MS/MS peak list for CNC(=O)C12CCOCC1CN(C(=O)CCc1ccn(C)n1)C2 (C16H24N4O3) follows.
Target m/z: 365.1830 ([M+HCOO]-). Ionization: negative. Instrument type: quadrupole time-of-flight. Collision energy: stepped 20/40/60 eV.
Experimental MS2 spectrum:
++ (5-30%): [152.083 [C7H10N3O-] 183.113 [C9H15N2O2-] 232.146 [C13H18N3O-] 244.145 [C14H18N3O-]]
+++ (>30%): [319.178 [C16H23N4O3-]]
